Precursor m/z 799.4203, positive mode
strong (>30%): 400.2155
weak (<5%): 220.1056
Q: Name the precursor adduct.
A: [2M+H]+
Q: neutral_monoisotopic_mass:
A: 399.2071
Q: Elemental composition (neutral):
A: C21H26FN5O2
Q: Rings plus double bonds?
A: 11
Q: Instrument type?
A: Bruker timsTOF Pro 2
Q: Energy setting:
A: 20 eV
Q: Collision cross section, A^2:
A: 274.7
